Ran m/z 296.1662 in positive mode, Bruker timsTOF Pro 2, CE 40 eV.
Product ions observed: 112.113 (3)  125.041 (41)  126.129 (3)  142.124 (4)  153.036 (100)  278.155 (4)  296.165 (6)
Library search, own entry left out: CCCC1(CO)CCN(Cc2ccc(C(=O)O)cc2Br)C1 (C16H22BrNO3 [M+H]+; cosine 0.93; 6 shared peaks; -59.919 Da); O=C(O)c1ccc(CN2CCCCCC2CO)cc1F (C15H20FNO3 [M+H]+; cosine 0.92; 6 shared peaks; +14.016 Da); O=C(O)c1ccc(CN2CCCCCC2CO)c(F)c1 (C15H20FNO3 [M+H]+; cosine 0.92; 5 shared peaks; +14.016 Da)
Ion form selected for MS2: [M+H]+
Composition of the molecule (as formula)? C16H22FNO3
Which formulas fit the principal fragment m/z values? 278.155 C16H21FNO2+; 153.036 C8H6FO2+; 142.124 C8H16NO+; 125.041 C7H6FO+; 112.113 C7H14N+
Structural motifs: carboxylic acid; alcohol; tertiary amine; benzene ring; pyrrolidine; aryl fluoride
Deduced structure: CCCC1(CO)CCN(Cc2ccc(C(=O)O)cc2F)C1
